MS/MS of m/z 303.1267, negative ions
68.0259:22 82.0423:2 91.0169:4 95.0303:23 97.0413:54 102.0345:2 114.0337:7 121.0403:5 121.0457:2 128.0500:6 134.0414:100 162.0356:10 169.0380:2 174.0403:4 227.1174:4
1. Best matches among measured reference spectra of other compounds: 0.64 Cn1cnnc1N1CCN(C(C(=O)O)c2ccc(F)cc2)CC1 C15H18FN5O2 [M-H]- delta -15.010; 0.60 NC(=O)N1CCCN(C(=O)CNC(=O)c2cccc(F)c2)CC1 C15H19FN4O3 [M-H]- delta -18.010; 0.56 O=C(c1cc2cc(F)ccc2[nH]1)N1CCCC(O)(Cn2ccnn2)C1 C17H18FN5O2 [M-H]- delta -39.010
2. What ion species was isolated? [M-H]-
3. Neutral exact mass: 304.1336
4. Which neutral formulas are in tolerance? C7H19ClF2N8O (+0.4 ppm), C8H17FN10S (-0.9 ppm), C15H17FN4O2 (+1.4 ppm); 35 CHNOPSFCl formulas within 10 ppm
5. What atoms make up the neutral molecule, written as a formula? C15H17FN4O2
6. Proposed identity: N-[4-(3-fluorophenyl)oxan-4-yl]-2-(1H-1,2,3-triazol-1-yl)acetamide
7. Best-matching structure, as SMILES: O=C(Cn1ccnn1)NC1(c2cccc(F)c2)CCOCC1
8. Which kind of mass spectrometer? Bruker timsTOF Pro 2
9. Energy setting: 60 eV
10. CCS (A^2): 168.3
